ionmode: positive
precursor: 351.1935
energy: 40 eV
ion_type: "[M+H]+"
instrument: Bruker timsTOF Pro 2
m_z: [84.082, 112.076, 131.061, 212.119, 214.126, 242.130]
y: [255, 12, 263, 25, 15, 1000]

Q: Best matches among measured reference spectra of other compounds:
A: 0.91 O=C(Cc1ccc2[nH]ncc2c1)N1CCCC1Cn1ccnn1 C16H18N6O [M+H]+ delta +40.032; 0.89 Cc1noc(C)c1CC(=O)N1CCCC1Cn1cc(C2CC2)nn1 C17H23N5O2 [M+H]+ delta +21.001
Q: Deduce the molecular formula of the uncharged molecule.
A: C19H22N6O
Q: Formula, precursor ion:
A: C19H23N6O+
Q: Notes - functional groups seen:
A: amide; benzene ring; pyrrolidine; pyrazole
Q: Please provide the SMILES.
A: c1(C2CC2)cn(CC2CCCN2C(=O)Cc2ccc3[nH]ncc3c2)nn1
